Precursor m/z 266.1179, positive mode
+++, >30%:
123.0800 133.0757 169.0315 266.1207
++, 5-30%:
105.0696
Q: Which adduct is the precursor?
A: [M+H-H2O]+
Q: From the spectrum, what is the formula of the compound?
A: C14H18FNO4
Q: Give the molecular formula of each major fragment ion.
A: 123.0800 C8H11O+, 105.0696 C8H9+
Q: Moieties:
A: carboxylic acid; carbamate; benzene ring; aryl fluoride
Q: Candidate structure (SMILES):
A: CC(C)(C)OC(=O)NC(CC(=O)O)c1ccc(F)cc1
Q: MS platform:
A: Orbitrap ID-X
Q: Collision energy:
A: NCE 20
